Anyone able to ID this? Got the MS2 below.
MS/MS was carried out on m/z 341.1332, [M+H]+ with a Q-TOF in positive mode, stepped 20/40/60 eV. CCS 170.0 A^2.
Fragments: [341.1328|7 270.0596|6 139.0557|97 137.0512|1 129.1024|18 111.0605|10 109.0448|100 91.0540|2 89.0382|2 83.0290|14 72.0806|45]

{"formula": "C16H21FN2O3S", "groups": "amide; methoxy; thioether; benzene ring; pyrrolidine; aryl fluoride", "smiles": "COc1ccc(F)cc1CSCC(=O)NCC(=O)N1CCCC1"}
